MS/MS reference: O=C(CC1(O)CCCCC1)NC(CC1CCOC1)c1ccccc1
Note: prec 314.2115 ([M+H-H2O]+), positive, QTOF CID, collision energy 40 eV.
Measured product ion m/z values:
81.0700 8 C6H9+
91.0549 9 C7H7+
95.0859 6 C7H11+
115.0547 14 C9H7+
116.0624 4 C9H8+
117.0697 3 C9H9+
128.0625 14 C10H8+
129.0708 100 C10H9+
131.0867 12 C10H11+
140.1077 3 C8H14NO+
142.0782 19 C11H10+
157.1024 14 C12H13+
CCS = 172.8
